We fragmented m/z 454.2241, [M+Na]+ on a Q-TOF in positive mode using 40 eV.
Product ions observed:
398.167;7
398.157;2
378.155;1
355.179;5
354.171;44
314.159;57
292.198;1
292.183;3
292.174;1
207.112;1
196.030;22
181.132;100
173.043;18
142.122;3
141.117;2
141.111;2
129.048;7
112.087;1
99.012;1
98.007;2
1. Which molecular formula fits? C19H31F2N5O4
2. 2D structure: C1(CNC(=O)Nc2cn(C)nc2C(F)F)(COC)CCN(C(=O)OC(C)(C)C)CC1
